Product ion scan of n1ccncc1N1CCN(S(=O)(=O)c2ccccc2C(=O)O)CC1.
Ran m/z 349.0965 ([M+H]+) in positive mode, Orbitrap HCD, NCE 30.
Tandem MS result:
68.049	22	C4H6N+
69.057	31	C4H7N+
96.056	35	C4H6N3+
105.033	2	C7H5O+
120.056	3	C6H6N3+
121.028	3	C7H5O2+
121.064	5	C6H7N3+
122.071	9	C6H8N3+
148.087	9	C8H10N3+
149.082	3	C7H9N4+
161.082	13	C8H9N4+
162.090	21	C8H10N4+
163.098	8	C8H11N4+
164.106	5	C8H12N4+
165.114	11	C8H13N4+
184.990	26	C7H5O4S+
210.022	100	C9H8NO3S+
313.076	3	C15H13N4O2S+
331.086	17	C15H15N4O3S+
349.096	4	C15H17N4O4S+
